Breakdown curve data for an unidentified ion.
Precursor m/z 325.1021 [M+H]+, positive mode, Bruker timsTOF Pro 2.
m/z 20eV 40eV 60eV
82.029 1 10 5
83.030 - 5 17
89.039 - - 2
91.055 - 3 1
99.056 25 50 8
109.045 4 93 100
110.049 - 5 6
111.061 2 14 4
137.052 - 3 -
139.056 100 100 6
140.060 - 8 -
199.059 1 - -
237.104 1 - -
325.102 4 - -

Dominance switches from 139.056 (C8H8FO+) to 109.045 (C7H6F+) across the collision energy range.
- Formula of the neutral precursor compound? C15H17FN2O3S
- Proposed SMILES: N(C(=O)C(C)SCc1cc(F)ccc1OC)c1cc(C)no1
